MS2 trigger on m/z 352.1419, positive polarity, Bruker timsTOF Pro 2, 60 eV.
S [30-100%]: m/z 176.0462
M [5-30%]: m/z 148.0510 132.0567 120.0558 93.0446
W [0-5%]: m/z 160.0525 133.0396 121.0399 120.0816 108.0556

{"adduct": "[M+H]+", "neutral_mass": "351.1331", "formula": "C18H17N5O3", "fragments": "176.0462 C8H6N3O2+, 148.0510 C7H6N3O+, 132.0567 C7H6N3+, 120.0816 C8H10N+, 120.0558 C6H6N3+", "groups": "amide; benzene ring; pyridine; pyrazole", "smiles": "Cn1ncc2c(O)c(C(=O)NCC(=O)N3CCc4ccccc43)cnc21"}
